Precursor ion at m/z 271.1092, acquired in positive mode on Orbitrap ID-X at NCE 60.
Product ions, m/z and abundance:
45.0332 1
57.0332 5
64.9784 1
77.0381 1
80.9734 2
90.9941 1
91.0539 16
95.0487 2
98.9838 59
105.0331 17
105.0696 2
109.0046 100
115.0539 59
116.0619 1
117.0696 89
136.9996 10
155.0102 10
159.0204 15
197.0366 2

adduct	[M+H]+
precursor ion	C13H20O4P+
fragments	117.0696 C9H9+, 115.0539 C9H7+, 109.0046 C2H6O3P+
diagnostic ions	105.0331 = benzoyl
formula	C13H19O4P
rdbe	5
smiles	CCOP(=O)(OCC)C(C)C(=O)c1ccccc1
